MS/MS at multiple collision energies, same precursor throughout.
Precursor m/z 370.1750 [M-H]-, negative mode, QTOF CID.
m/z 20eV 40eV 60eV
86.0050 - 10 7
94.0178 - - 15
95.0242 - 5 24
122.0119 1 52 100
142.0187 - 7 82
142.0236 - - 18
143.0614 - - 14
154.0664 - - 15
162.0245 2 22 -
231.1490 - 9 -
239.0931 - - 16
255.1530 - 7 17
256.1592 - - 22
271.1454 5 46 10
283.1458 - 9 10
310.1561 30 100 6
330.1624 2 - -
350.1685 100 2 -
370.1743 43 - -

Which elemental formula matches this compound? C18H24F3N3O2. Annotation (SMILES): CC1(C(=O)NCC(=O)NCC(F)(F)F)CCN(Cc2ccccc2)CC1. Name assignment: 2-[(1-benzyl-4-methylpiperidin-4-yl)formamido]-N-(2,2,2-trifluoroethyl)acetamide.
